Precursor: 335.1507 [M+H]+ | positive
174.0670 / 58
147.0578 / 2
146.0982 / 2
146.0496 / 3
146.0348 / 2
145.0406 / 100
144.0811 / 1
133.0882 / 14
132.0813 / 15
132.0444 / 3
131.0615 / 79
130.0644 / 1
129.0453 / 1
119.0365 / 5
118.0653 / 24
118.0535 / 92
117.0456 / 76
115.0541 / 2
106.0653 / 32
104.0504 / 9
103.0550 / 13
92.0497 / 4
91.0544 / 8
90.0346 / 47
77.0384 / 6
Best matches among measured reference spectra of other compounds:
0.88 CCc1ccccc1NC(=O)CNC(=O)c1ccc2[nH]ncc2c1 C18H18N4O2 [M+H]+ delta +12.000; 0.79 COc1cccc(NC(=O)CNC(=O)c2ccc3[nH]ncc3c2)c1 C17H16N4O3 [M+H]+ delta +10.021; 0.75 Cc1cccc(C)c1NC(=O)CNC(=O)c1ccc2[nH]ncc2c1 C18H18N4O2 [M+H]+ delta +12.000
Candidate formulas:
C19H18N4O2 (+1.3 ppm), C10H24ClFN4O5 (+4.5 ppm), C9H24FN4O6P (+5.0 ppm), C13H20F2N4O4 (-5.5 ppm), C17H17F3N4 (+8.7 ppm); 58 CHNOPSFCl formulas within 10 ppm
Formula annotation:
C19H18N4O2
Assign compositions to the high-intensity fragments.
145.0406 C8H5N2O+; 131.0615 C8H7N2+; 118.0535 C7H6N2+
Compound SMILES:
O=C(NCC(=O)N1CCCc2ccccc21)c1ccc2[nH]ncc2c1
MS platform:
Bruker timsTOF Pro 2
Which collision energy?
60 eV
Collision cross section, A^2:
198.9
